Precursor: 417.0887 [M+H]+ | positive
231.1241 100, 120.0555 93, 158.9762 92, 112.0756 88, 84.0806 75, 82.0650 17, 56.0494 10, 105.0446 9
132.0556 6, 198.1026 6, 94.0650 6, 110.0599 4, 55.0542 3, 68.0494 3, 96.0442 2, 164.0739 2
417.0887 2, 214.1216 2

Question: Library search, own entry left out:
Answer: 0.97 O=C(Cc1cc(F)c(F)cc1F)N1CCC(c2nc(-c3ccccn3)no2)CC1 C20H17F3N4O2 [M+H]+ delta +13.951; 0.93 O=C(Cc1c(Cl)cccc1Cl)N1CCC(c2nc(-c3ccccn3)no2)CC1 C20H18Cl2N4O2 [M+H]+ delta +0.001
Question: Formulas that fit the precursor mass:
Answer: C13H24Cl2F2O8 (-0.5 ppm), C9H23Cl2FN6O5S (+0.6 ppm), C20H18Cl2N4O2 (+1.8 ppm), C12H22Cl2F4N4OS (-3.2 ppm), C23H16N2O4S (-4.0 ppm); 138 CHNOPSFCl formulas within 5 ppm
Question: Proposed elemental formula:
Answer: C20H18Cl2N4O2
Question: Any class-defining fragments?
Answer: 84.0806 = tetrahydropyridinium (piperidine type)
Question: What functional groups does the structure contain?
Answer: amide; benzene ring; pyridine; piperidine; aryl chloride
Question: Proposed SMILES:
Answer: O=C(Cc1ccc(Cl)c(Cl)c1)N1CCC(c2nc(-c3ccccn3)no2)CC1
Question: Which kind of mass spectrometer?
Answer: Orbitrap ID-X
Question: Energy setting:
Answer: NCE 45%
